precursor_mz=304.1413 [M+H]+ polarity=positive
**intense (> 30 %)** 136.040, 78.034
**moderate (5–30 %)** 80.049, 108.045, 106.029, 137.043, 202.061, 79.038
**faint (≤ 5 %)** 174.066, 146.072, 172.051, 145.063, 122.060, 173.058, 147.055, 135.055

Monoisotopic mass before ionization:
303.1331
What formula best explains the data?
C14H17N5O3
Propose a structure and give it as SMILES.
COc1ncccc1C(=O)Nc1cnn(CC(=O)N(C)C)c1
Which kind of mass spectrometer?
Bruker timsTOF Pro 2
Collision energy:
60 eV
CCS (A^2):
173.9
